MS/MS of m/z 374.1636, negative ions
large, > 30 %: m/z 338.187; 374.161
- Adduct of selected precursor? [M+Cl]-
- Monoisotopic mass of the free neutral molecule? 339.1947
- Best-fit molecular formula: C20H25N3O2
- What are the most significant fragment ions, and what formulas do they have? 338.187 C20H24N3O2-
- Output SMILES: CCc1ccc(NC(=O)c2ccc(=O)n(CCN3CCCC3)c2)cc1
- Library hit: N-(4-ETHYLPHENYL)-6-OXO-1-[2-(PYRROLIDIN-1-YL)ETHYL]-1,6-DIHYDROPYRIDINE-3-CARBOXAMIDE
- Instrument: Orbitrap ID-X
- Energy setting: NCE 15%
